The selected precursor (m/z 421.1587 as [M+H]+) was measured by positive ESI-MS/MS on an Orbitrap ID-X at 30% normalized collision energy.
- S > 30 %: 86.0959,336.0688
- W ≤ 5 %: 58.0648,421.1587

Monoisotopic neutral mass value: 420.1508
MolecularFormula: C24H24N2O3S
Best-matching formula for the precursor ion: C24H25N2O3S+
Main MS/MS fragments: 336.0688 C19H14NO3S+, 86.0959 C5H12N+, 58.0648 C3H8N+
Class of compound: Organoheterocyclic compounds > Benzopyrans > 1-benzopyrans
Substructures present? phenol, tertiary amine, benzene ring, piperidine, thiazole
Name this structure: SZL P1-41
Please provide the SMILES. CCc1cc2c(=O)c(-c3nc4ccccc4s3)coc2c(CN2CCCCC2)c1O
